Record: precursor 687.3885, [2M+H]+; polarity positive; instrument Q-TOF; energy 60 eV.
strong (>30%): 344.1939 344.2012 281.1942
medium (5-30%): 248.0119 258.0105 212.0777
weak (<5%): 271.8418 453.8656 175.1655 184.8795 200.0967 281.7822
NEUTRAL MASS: 343.1896
FORMULA: C19H25N3O3
GROUPS: amide; benzene ring; imidazole
SMILES: O=C(CCC1CCCCO1)Nc1ccc2[nH]c(C3CCCO3)nc2c1
